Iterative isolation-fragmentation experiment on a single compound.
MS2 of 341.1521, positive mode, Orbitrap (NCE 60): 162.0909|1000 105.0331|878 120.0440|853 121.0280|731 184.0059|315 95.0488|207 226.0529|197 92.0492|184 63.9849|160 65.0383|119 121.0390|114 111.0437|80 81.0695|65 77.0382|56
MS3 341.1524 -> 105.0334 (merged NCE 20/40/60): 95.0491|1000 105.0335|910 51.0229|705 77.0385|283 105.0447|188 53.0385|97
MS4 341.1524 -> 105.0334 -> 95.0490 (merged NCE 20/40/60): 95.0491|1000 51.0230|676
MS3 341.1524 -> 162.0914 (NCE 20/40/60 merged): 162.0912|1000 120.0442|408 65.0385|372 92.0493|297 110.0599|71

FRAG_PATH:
C16H25N2O4S+ -(C9H20N2O3S)-> C7H5O+
C16H25N2O4S+ -(C6H13NO3S)-> C10H12NO+
In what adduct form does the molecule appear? [M+H]+. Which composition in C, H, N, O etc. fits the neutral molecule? C16H24N2O4S. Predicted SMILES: CC(C)NS(=O)(=O)c1ccc(C(=O)N2CCC(C)C(O)C2)cc1.
